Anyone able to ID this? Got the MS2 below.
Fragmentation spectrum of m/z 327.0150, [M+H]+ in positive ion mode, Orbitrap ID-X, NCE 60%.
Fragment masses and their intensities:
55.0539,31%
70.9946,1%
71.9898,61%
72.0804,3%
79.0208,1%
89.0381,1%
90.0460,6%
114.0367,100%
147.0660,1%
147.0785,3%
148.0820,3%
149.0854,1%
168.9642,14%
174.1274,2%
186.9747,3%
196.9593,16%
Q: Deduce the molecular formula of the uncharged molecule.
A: C13H15BrN2OS
Q: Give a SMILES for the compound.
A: Cc1ccc(C(=O)NC(=S)N2CCCC2)cc1Br
